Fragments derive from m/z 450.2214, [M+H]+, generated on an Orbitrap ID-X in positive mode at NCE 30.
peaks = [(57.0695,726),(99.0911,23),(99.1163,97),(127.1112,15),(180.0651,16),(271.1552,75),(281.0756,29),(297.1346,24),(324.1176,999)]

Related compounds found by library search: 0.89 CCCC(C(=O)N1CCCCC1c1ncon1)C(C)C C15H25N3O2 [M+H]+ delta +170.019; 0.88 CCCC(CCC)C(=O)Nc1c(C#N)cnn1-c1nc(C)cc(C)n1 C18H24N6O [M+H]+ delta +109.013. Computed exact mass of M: 449.2148. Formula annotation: C23H32FN3O3S. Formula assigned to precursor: C23H33FN3O3S+. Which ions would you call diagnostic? 57.0695 = butyl cation. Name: 1-{4-[5-(4-FLUOROPHENYL)-4-METHYL-1,1-DIOXIDO-3-ISOTHIAZOLYL]-1,4-DIAZEPAN-1-YL}-2-PROPYL-1-PENTANONE. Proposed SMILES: CCCC(CCC)C(=O)N1CCCN(C2=NS(=O)(=O)C(c3ccc(F)cc3)=C2C)CC1.
